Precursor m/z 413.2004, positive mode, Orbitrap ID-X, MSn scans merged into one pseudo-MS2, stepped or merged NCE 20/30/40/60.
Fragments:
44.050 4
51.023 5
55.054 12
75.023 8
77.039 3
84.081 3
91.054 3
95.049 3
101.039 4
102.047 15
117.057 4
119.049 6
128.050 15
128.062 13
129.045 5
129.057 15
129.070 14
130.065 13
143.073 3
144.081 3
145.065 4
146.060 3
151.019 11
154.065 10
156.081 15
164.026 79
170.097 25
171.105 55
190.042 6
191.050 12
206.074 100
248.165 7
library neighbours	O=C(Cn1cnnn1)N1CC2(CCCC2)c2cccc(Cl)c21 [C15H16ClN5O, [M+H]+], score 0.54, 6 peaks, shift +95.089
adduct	[M+H]+
candidate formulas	C16H27F3N4O5 (-0.6 ppm), C19H26F2N4O4 (+2.2 ppm), C24H29ClN2O2 (+3.3 ppm), C20H35Cl2FO3 (-3.9 ppm); 55 CHNOPSFCl formulas within 5 ppm
formula	C24H29ClN2O2
fragments	206.074 C12H13ClN+, 171.105 C12H13N+, 170.097 C12H12N+, 164.026 C9H7ClN+, 156.081 C11H10N+, 129.057 C9H7N+, 128.050 C9H6N+, 102.047 C8H6+
diagnostic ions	130.065 = indolylmethyl (quinolinium)
class	Indoles and derivatives / Indoles
smiles	CC(C)(Cc1c[nH]c2ccc(Cl)cc12)NCCOc1ccccc1OCC1CC1
